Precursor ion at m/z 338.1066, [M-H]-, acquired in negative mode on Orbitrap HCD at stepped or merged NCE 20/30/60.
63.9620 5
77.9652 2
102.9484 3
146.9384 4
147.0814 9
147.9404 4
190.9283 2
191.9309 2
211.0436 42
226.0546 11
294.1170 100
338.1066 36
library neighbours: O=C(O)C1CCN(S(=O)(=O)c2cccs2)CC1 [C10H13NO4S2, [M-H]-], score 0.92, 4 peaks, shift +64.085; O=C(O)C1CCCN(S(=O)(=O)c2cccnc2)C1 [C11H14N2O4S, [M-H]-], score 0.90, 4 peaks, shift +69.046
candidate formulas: C16H21NO5S (-0.5 ppm), C18H18N3O2P (+0.6 ppm), C11H21F4NO4S (+3.3 ppm); 33 CHNOPSFCl formulas within 5 ppm
formula: C16H21NO5S
precursor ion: C16H20NO5S-
smiles: CC1C(C(=O)O)CCN1S(=O)(=O)c1ccc2c(c1)CC(C)(C)O2
